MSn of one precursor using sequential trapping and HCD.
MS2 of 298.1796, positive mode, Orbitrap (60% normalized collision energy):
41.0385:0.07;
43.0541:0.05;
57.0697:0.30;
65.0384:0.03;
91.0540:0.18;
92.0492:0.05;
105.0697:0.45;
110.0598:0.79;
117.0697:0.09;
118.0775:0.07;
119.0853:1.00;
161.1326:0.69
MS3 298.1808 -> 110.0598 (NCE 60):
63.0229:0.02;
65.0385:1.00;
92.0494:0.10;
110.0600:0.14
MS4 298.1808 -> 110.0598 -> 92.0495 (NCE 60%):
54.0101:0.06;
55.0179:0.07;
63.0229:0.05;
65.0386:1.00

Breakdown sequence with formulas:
C19H24NO2+ -(C13H16O)-> C6H8NO+ -(H2O)-> C6H6N+
Which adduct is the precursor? [M+H]+
Give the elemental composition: C19H23NO2
Annotated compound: ibuprofen piconol
Top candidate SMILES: CC(C)Cc1ccc(C(C)C(=O)OCc2ccccn2)cc1
